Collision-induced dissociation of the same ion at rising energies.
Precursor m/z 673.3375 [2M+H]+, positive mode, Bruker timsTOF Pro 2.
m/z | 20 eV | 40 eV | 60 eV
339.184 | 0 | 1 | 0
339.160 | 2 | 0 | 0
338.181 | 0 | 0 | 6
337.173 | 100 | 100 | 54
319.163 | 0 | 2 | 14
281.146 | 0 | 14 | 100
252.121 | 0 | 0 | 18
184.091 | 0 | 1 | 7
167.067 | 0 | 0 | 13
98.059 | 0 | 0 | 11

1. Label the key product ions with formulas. 281.146 C15H19F2N2O+; 167.067 C10H9F2+; 98.059 C5H8NO+
2. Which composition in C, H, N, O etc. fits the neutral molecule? C18H22F2N2O2
3. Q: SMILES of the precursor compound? CCC(=O)N1CCC(C(=O)N2CCCC2c2ccc(F)c(F)c2)C1
4. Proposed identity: 1-{3-[2-(3,4-difluorophenyl)pyrrolidine-1-carbonyl]pyrrolidin-1-yl}propan-1-one
